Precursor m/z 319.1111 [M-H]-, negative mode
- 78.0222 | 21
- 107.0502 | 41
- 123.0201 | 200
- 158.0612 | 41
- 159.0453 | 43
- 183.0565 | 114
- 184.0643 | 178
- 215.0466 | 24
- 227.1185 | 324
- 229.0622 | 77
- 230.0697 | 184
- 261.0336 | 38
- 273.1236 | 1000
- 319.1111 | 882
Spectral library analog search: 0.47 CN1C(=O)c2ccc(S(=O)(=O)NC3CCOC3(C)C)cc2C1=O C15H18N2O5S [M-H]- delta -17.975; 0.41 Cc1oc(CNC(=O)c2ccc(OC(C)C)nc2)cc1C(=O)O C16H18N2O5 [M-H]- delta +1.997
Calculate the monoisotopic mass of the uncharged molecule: 320.1195
Write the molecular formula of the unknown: C16H20N2O3S
Assign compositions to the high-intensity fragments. 273.1236 C15H17N2O3-; 227.1185 C14H15N2O-; 123.0201 C5H3N2O2-
Calc. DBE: 8
Structure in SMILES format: CCCOc1ccc(Cc2c(O)nc(SC)[nH]c2=O)cc1C
Instrument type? Orbitrap ID-X
Which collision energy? merged NCE 20/30/60
